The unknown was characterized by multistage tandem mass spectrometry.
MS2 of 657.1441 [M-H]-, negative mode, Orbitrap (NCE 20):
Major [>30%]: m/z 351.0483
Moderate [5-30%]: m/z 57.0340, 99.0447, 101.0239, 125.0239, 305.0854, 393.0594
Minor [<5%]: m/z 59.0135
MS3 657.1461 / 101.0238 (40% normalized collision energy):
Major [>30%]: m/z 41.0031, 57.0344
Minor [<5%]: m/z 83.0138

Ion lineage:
C31H29O16-, minus C27H24O13 gives C4H5O3-
formula: C31H30O16
smiles: COc1cc2cc(Oc3ccc4ccc(=O)oc4c3)c(=O)oc2cc1OC1OC(COC(=O)CC(C)(O)CC(=O)O)C(O)C(O)C1O
name: HY-N8128
